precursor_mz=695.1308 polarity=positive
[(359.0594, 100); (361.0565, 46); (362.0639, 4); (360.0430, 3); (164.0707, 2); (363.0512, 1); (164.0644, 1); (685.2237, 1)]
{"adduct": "[2M+Na]+", "neutral_mass": "336.0699", "formula": "C16H17ClN2O2S", "precursor_ion": "C32H34Cl2N4NaO4S2+", "smiles": "O=C(O)C1CCCN(Cc2nc(-c3cccc(Cl)c3)cs2)C1", "instrument": "Bruker timsTOF Pro 2", "collision_energy": "20/40/60 eV combined", "ccs": "234.3"}
